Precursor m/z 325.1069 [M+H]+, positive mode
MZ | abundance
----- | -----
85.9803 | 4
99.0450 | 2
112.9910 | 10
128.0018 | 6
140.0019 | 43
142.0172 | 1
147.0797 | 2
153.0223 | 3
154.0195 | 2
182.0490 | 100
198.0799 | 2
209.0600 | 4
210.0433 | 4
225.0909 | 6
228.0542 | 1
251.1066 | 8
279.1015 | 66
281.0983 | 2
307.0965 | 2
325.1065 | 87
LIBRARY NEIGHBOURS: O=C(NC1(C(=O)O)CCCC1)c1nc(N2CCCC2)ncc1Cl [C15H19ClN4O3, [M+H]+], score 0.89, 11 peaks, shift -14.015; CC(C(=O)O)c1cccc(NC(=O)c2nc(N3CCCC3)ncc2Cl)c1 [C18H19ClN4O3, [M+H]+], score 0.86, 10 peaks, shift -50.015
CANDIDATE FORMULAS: C14H17ClN4O3 (+2.2 ppm), C12H22ClN2O4P (-2.9 ppm), C23H16S (+7.3 ppm), C15H20N2O2S2 (+9.3 ppm); 71 CHNOPSFCl formulas within 10 ppm
FORMULA: C14H17ClN4O3
PRECURSOR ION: C14H18ClN4O3+
SMILES: O=C(NC1(C(=O)O)CCC1)c1nc(N2CCCC2)ncc1Cl
NAME: 1-[5-chloro-2-(pyrrolidin-1-yl)pyrimidine-4-amido]cyclobutane-1-carboxylic acid
INSTRUMENT: Bruker timsTOF Pro 2
COLLISION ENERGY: 20/40/60 eV combined
CCS: 175.4
